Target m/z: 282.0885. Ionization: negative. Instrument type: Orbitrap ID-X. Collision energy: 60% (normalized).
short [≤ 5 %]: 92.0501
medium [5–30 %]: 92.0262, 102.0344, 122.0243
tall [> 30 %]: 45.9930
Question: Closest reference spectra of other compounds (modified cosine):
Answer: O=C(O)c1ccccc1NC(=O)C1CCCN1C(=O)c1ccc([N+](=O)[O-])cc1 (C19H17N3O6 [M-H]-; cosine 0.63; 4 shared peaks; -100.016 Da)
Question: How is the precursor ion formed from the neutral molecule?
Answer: [M-H]-
Question: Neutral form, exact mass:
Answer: 283.0957
Question: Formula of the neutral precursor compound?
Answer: C15H13N3O3
Question: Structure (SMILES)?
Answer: CN1C(=O)c2ccccc2NC1c1ccc([N+](=O)[O-])cc1
